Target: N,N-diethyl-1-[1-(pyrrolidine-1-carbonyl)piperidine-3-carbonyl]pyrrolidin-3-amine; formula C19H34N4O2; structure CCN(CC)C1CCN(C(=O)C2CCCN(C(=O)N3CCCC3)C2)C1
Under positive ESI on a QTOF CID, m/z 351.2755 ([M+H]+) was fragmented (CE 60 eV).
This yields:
84.0819 12 C5H10N+
85.0407 15 C3H5N2O+
98.0613 33 C5H8NO+
98.0973 16 C6H12N+
126.1288 28 C8H16N+
141.1032 100 C7H13N2O+
169.1344 34 C9H17N2O+
252.1714 21 C13H22N3O2+
CCS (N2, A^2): 181.9
